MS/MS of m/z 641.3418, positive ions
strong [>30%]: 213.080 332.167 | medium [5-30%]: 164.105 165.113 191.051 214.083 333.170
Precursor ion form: [2M+Na]+. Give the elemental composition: C17H27NO2S. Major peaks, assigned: 332.167 C17H27NNaO2S+; 213.080 C8H16NNaO2S+; 164.105 C8H15NNaO+. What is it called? 2-[(2,5-dimethylphenyl)methanesulfinyl]-N-(2-methylbutan-2-yl)propanamide. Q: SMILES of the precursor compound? c1(CS(=O)C(C)C(=O)NC(C)(C)CC)cc(C)ccc1C. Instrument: Bruker timsTOF Pro 2. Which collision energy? 40 eV. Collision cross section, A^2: 261.0.
